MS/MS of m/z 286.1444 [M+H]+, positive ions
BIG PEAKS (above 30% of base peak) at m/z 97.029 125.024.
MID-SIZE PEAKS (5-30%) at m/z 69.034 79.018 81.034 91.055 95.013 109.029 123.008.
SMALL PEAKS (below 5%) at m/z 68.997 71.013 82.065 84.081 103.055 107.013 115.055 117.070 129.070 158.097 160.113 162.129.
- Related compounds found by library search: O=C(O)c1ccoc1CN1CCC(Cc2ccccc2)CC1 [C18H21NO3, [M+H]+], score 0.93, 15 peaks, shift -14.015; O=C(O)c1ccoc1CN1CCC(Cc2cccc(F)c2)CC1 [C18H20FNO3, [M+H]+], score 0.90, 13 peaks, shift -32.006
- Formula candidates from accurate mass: C10H25ClN3O2P (-0.6 ppm), C17H19NO3 (+2.2 ppm), C7H17F2N7O3 (+3.6 ppm), C11H20N5O2P (+5.8 ppm); 24 CHNOPSFCl formulas within 10 ppm
- Elemental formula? C17H19NO3
- Deduce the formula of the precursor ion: C17H20NO3+
- Top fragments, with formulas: 125.024 C6H5O3+; 123.008 C6H3O3+; 109.029 C6H5O2+; 97.029 C5H5O2+; 69.034 C4H5O+
- Functional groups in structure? carboxylic acid; tertiary amine; benzene ring; piperidine; furan
- Top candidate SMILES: O=C(O)c1occc1CN1CCC(c2ccccc2)CC1
- MS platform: Bruker timsTOF Pro 2
- Energy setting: 60 eV
